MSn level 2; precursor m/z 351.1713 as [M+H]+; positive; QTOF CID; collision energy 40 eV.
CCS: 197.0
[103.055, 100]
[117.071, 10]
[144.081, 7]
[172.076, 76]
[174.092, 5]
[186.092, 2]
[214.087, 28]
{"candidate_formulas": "C18H23FN2O4 (-0.5 ppm), C21H22N2O3 (+2.8 ppm), C9H22F4N8S (+4.6 ppm), C17H26F3O2P (+5.1 ppm); 55 CHNOPSFCl formulas within 10 ppm", "formula": "C21H22N2O3", "fragments": "214.087 C13H12NO2+; 174.092 C11H12NO+; 172.076 C11H10NO+; 144.081 C10H10N+; 103.055 C8H7+", "name": "N-[4-(methoxymethyl)phenyl]-3-(4-methyl-5-phenyl-1,3-oxazol-2-yl)propanamide", "smiles": "COCc1ccc(NC(=O)CCc2nc(C)c(-c3ccccc3)o2)cc1"}
